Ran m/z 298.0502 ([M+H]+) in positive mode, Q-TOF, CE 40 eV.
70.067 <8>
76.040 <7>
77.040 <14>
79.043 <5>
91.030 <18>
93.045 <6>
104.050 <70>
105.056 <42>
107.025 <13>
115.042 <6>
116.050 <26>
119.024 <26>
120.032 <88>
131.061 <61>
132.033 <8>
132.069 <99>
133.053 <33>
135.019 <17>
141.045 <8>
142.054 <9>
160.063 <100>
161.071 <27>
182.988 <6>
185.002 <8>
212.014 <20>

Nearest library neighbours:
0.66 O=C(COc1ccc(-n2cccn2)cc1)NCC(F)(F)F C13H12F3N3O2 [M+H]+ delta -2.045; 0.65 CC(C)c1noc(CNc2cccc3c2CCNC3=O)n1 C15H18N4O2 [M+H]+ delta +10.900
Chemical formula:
C11H11N3O5S
Fragment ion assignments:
161.071 C9H9N2O+, 160.063 C9H8N2O+, 132.069 C8H8N2+, 131.061 C8H7N2+, 120.032 C6H4N2O+
Assigned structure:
O=C(O)CNS(=O)(=O)c1cnc2onc(C3CC3)c2c1
Substance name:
2-{3-cyclopropyl-[1,2]oxazolo[5,4-b]pyridine-5-sulfonamido}acetic acid
